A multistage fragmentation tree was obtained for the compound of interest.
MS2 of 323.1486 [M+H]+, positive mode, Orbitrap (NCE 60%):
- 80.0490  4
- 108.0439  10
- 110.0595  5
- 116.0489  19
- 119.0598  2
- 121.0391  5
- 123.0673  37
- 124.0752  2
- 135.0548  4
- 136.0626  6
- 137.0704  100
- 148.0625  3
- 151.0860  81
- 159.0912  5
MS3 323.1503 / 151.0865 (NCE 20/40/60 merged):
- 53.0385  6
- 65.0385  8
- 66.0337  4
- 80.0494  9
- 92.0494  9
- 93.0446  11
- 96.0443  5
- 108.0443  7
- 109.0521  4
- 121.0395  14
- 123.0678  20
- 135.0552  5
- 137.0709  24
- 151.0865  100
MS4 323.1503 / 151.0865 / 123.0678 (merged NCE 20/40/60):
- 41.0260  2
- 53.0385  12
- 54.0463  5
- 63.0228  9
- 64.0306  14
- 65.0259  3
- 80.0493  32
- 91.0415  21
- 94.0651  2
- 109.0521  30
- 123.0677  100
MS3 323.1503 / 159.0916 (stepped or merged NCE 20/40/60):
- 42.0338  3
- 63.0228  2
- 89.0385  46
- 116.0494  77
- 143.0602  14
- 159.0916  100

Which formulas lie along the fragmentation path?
C18H19N4O2+, minus C10H8N2O gives C8H11N2O+, minus CH2N gives C7H9NO+
C18H19N4O2+, minus C8H8N2O2 gives C10H11N2+
{"formula": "C18H18N4O2", "smiles": "C1C(=O)N(c2ccnc(OC)c2)CCN1Cc1cccc(C#N)c1"}
